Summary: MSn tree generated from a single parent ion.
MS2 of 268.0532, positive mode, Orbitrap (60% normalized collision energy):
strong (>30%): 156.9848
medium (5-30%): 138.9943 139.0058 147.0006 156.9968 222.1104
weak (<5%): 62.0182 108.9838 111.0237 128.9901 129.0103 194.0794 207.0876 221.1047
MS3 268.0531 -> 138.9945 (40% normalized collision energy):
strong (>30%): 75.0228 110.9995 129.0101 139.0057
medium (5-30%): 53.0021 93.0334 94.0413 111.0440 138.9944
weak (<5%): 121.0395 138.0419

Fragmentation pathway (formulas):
C13H12ClFNO2+ -(C6H8FNO)-> C7H4ClO+
1. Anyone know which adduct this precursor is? [M+H-H2O]+
2. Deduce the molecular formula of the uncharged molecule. C13H13ClFNO3
3. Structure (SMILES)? O=C(O)C1CCCN(C(=O)c2c(F)cccc2Cl)C1
